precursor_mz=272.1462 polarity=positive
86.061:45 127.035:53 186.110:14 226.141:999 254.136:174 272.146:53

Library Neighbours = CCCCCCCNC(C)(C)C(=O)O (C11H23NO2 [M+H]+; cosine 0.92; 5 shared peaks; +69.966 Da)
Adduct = [M+H]+
Neutral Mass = 271.1384
Candidate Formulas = C7H19F2N7S (-0.5 ppm), C14H19F2NO2 (+2.0 ppm), C17H18FNO (+6.2 ppm), C14H22FNOS (-6.2 ppm); 13 CHNOPSFCl formulas within 10 ppm
Formula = C14H19F2NO2
Smiles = CC(CCc1ccc(F)c(F)c1)NC(=O)C(C)(C)O
Instrument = Bruker timsTOF Pro 2
Collision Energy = 20 eV
Ccs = 156.4
